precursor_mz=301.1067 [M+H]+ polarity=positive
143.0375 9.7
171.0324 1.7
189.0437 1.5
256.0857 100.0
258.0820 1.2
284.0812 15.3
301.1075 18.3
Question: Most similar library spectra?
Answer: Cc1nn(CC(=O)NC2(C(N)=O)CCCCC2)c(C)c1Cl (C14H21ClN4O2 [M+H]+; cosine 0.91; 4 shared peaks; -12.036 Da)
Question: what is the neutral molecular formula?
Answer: C12H17ClN4O3
Question: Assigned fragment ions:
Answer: 284.0812 C12H15ClN3O3+; 256.0857 C11H15ClN3O2+; 143.0375 C6H8ClN2+
Question: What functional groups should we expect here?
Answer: amide; morpholine; pyrazole; aryl chloride
Question: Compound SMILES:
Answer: Cc1nn(CC(=O)N2CCOCC2C(N)=O)c(C)c1Cl
Question: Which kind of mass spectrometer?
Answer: Bruker timsTOF Pro 2
Question: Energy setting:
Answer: 20 eV
Question: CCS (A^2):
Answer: 160.9
